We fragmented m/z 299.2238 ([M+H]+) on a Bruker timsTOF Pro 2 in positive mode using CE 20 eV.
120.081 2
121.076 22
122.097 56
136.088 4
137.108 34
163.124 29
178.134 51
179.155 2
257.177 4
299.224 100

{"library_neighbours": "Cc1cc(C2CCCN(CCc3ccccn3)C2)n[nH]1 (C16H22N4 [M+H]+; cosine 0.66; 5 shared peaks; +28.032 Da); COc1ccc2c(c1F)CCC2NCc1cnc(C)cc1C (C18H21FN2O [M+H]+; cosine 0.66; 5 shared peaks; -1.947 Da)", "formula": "C18H26N4", "smiles": "CCc1ccc(CNC2CCCc3cnn(C(C)C)c32)cn1", "name": "N-[(6-ethylpyridin-3-yl)methyl]-1-(propan-2-yl)-4,5,6,7-tetrahydro-1H-indazol-7-amine"}
